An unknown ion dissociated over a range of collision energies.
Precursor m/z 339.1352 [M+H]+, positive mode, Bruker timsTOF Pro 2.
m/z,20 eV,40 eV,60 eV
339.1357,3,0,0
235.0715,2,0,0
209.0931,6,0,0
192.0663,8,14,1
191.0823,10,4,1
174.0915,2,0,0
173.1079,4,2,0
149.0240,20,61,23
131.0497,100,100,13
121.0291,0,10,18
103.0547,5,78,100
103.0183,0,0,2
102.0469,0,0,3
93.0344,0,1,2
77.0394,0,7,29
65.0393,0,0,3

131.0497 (C9H7O+) dominates at low energy and 103.0547 (C8H7+) at high energy.
Question: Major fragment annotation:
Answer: 192.0663 C10H10NO3+; 191.0823 C10H11N2O2+; 149.0240 C8H5O3+; 131.0497 C9H7O+; 121.0291 C7H5O2+; 103.0547 C8H7+; 77.0394 C6H5+
Question: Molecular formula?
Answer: C19H18N2O4
Question: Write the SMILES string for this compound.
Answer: O=C1CC(c2ccccc2)N(C(=O)c2ccc(C(=O)O)cc2)CCN1
